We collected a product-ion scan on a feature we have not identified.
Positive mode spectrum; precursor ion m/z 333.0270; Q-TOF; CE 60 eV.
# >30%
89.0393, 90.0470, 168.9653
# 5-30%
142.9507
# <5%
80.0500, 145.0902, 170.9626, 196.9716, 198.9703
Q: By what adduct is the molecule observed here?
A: [M+H]+
Q: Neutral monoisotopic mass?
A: 332.0194
Q: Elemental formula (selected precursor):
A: C12H18BrN2O2S+
Q: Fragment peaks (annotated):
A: 168.9653 C7H6Br+, 90.0470 C7H6+, 89.0393 C7H5+
Q: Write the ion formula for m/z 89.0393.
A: C7H5+
Q: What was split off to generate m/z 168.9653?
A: C5H12N2O2S
Q: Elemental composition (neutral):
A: C12H17BrN2O2S
Q: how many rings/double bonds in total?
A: 5
Q: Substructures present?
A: primary amine; sulfonamide; benzene ring; piperidine; aryl bromide
Q: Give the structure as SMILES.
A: Cc1cc(S(=O)(=O)N2CCCC(N)C2)ccc1Br
